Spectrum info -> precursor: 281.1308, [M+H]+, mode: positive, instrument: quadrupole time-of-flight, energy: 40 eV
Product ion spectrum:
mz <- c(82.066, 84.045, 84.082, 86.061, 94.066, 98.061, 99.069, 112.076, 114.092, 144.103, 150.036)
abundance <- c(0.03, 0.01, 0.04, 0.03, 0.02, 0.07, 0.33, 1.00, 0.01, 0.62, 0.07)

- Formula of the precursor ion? C14H18FN2O3+
- Fragment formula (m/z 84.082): C5H10N+
- What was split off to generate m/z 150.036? C6H13NO2
- Provide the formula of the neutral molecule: C14H17FN2O3
- In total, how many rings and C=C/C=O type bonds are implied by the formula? 7
- Structure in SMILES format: COCC1CN(Cc2nc3ccc(F)cc3o2)CCO1
